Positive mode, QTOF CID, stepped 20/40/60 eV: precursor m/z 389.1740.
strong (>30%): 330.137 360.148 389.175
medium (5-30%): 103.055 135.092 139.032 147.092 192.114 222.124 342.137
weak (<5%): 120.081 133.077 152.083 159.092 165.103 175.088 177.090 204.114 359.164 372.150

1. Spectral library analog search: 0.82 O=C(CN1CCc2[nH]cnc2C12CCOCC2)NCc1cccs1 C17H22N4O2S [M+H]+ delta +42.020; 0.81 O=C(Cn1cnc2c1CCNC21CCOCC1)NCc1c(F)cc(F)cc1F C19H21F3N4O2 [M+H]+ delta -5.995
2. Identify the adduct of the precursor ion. [M+H]+
3. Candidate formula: C20H25ClN4O2
4. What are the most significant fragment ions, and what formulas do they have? 360.148 C19H23ClN3O2+; 330.137 C18H21ClN3O+; 192.114 C10H14N3O+
5. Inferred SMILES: CC(NC(=O)Cn1cnc2c1CCNC21CCOCC1)c1ccc(Cl)cc1
